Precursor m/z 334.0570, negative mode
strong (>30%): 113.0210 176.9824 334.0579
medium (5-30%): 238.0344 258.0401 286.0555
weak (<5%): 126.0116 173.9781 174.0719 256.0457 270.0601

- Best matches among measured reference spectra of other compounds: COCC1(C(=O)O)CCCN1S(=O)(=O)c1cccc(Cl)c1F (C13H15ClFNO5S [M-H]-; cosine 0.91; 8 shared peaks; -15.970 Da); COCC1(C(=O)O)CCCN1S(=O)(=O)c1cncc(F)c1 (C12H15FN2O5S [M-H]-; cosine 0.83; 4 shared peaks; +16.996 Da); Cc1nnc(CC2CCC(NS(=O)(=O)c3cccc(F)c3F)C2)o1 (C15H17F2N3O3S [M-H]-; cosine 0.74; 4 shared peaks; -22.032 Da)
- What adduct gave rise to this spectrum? [M-H]-
- So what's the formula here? C13H15F2NO5S
- Output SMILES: COCC1(C(=O)O)CCCN1S(=O)(=O)c1cccc(F)c1F
- MS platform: Bruker timsTOF Pro 2
- Which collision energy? 20 eV
- Collision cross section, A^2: 164.7
